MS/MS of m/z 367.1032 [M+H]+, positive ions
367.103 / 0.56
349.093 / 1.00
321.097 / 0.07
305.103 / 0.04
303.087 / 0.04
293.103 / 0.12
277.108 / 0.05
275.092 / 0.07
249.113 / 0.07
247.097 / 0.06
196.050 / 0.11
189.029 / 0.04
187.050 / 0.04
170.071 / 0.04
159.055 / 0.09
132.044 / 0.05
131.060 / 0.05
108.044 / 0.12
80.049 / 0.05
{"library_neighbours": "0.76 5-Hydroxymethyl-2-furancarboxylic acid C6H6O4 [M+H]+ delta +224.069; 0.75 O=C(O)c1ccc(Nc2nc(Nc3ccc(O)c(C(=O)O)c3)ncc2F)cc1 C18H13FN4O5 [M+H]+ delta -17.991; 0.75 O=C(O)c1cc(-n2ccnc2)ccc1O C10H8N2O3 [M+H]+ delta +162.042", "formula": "C18H14N4O5", "smiles": "O=C(O)c1ccc(Nc2nccc(Nc3ccc(O)c(C(=O)O)c3)n2)cc1", "instrument": "Orbitrap ID-X, MSn scans merged into one pseudo-MS2", "collision_energy": "NCE 20/30/40/60 merged"}
